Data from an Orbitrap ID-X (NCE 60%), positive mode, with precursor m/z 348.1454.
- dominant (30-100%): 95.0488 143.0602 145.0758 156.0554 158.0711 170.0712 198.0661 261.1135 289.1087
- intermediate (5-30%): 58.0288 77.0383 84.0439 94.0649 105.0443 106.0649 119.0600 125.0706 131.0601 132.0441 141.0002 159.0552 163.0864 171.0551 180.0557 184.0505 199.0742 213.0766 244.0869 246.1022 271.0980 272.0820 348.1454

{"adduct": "[M+H]+", "formula": "C19H17N5O2", "groups": "amide, aniline nitrogen, benzene ring, imidazole", "smiles": "CNC(=O)c1cccc(N2CC(O)=C(c3nc4ccccc4[nH]3)C2=N)c1"}
